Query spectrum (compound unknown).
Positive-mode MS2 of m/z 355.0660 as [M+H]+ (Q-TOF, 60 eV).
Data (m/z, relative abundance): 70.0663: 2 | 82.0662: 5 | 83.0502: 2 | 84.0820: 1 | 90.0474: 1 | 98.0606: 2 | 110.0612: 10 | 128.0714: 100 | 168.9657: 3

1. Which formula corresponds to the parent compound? C15H19BrN2O3
2. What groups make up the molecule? carboxylic acid, amide, tertiary amine, benzene ring, pyrrolidine, aryl bromide
3. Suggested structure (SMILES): CN(Cc1ccccc1Br)C(=O)CN1CCC(C(=O)O)C1
